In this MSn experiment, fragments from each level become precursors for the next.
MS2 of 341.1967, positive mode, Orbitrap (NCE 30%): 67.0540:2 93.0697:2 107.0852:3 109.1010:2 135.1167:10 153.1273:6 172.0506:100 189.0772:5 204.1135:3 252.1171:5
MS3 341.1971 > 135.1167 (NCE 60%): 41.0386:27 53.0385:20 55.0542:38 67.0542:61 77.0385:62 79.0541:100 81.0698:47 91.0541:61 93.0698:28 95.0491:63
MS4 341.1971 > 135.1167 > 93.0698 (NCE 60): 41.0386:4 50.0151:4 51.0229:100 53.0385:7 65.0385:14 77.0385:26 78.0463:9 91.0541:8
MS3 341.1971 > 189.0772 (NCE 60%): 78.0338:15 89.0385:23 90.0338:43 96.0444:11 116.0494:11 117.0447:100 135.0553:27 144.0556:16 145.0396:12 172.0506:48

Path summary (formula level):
C19H25N4O2+ -(C9H10N4O2)-> C10H15+ -(C3H6)-> C7H9+
C19H25N4O2+ -(C10H16O)-> C9H9N4O+
{"adduct": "[M+H]+", "formula": "C19H24N4O2", "smiles": "n1cccc(C(=O)NC2CCOC3(CCCCC3)C2)c1-n1cccn1"}
